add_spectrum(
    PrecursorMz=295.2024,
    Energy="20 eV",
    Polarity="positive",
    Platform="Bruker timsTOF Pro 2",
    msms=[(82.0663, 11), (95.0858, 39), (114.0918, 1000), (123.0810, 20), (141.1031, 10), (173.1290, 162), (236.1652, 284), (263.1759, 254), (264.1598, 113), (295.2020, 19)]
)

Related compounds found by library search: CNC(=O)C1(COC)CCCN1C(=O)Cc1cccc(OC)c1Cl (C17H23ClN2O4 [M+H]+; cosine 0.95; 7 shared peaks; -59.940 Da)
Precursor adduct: [M+H]+
Formulas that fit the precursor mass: C16H26N2O3 (+2.7 ppm), C14H23FN6 (-5.8 ppm), C10H27N6O2P (+6.2 ppm), C11H24F2N6O (-9.7 ppm); 14 CHNOPSFCl formulas within 10 ppm
What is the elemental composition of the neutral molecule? C16H26N2O3
Which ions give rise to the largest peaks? 264.1598 C15H22NO3+; 263.1759 C15H23N2O2+; 236.1652 C14H22NO2+; 173.1290 C8H17N2O2+; 114.0918 C6H12NO+; 95.0858 C7H11+
Structure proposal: CNC(=O)C1(COC)CCCN1C(=O)CC1=CCCCC1
Give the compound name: 1-[2-(cyclohex-1-en-1-yl)acetyl]-2-(methoxymethyl)-N-methylpyrrolidine-2-carboxamide
